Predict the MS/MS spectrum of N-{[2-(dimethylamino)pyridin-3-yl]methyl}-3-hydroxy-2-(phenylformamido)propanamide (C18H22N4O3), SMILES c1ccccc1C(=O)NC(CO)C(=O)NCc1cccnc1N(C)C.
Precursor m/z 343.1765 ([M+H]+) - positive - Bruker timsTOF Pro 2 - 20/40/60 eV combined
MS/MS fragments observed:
77.0395;0.04 = C6H5+ / 92.0501;0.33 = C6H6N+ / 94.0656;0.02 = C6H8N+ / 105.0340;0.21 = C7H5O+ / 123.0923;0.29 = C7H11N2+ / 135.0922;1.00 = C8H11N2+ / 164.0715;0.05 = C9H10NO2+ / 192.0664;0.09 = C10H10NO3+ / 325.1668;0.05 = C18H21N4O2+ / 343.1770;0.22 = C18H23N4O3+
